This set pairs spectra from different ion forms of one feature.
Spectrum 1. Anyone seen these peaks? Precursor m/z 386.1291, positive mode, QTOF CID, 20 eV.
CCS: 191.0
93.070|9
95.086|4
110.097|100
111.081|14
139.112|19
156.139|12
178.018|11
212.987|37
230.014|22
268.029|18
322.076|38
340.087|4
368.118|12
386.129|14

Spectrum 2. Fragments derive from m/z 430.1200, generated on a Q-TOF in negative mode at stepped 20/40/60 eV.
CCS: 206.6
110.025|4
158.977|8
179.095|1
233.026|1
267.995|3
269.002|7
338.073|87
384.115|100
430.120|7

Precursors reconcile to 385.1218 from 386.1291 as [M+H]+; 385.1218 from 430.1200 as [M+HCOO]-.
FORMULA: C19H25Cl2NO3
FRAGMENTS: from the [M+HCOO]- precursor, 384.115 C19H24Cl2NO3-; 338.073 C17H18Cl2NO2-; 267.995 C12H8Cl2NO2-; 158.977 C7H5Cl2-; 110.025 C5H4NO2-
SMILES: CCOC1CC(O)(CNC(=O)C2CC2c2cccc(Cl)c2Cl)C1(C)C
